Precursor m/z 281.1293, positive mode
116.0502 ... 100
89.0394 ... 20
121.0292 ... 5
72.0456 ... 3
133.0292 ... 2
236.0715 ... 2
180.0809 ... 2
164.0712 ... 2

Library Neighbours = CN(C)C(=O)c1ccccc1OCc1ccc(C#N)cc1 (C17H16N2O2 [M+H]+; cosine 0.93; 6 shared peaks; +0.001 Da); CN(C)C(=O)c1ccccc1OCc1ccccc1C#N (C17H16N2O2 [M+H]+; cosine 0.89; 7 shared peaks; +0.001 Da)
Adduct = [M+H]+
Candidate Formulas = C14H17FN2O3 (-1.1 ppm), C9H18ClFN6O (+2.0 ppm), C17H16N2O2 (+3.0 ppm), C13H22ClFO3 (-7.6 ppm); 23 CHNOPSFCl formulas within 10 ppm
Formula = C17H16N2O2
Smiles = CN(C)C(=O)c1ccccc1OCc1cccc(C#N)c1
Name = 2-[(3-cyanophenyl)methoxy]-N,N-dimethylbenzamide
Instrument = Bruker timsTOF Pro 2
Collision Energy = 40 eV
